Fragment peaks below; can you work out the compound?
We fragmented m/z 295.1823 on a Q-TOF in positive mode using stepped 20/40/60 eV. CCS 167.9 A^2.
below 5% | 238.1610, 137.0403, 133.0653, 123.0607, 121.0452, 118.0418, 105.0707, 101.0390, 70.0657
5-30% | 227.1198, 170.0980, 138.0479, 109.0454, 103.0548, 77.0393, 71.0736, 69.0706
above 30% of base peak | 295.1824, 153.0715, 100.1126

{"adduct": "[M+H]+", "formula": "C16H23FN2O2", "smiles": "COc1cc(CCNC(=O)N(C)C(C)C2CC2)ccc1F"}
